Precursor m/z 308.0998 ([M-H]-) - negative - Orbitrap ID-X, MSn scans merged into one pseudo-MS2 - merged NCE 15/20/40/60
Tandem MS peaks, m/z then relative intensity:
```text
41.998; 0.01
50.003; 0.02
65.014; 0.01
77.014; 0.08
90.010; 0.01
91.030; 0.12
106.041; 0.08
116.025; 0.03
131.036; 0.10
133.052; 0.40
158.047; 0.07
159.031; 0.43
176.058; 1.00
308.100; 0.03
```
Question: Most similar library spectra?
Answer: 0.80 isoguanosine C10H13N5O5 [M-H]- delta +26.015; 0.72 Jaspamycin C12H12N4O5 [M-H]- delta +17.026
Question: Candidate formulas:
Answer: C10H17F2N5O2S (-0.1 ppm), C12H15N5O5 (-0.8 ppm), C8H11F4N9 (-0.9 ppm); 20 CHNOPSFCl formulas within 5 ppm
Question: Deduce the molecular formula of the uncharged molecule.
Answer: C12H15N5O5
Question: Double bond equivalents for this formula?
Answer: 8
Question: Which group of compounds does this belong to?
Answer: Nucleosides, nucleotides, and analogues > Pyrrolopyrimidine nucleosides and nucleotides
Question: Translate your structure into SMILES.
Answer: OCC1OC(n2cc(C(N)=O)c3c(N)ncnc32)C(O)C1O
Question: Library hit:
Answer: sangivamycin
